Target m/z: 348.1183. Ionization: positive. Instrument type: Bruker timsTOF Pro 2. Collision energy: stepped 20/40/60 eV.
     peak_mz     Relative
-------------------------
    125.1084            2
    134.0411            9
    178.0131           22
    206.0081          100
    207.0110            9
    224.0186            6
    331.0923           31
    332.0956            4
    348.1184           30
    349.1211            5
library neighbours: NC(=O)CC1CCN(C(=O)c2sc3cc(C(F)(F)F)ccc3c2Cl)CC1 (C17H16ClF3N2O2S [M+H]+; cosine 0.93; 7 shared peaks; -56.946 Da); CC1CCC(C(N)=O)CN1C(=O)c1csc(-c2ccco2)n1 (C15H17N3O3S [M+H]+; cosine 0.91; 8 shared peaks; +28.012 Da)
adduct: [M+H]+
neutral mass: 347.1104
formula: C17H18FN3O2S
fragments: 331.0923 C17H16FN2O2S+, 206.0081 C10H5FNOS+, 178.0131 C9H5FNS+
neutral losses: H3N (ammonia) to 331.0923
smiles: CC1CCC(C(N)=O)CN1C(=O)c1csc(-c2ccccc2F)n1
name: 1-[2-(2-fluorophenyl)-1,3-thiazole-4-carbonyl]-6-methylpiperidine-3-carboxamide
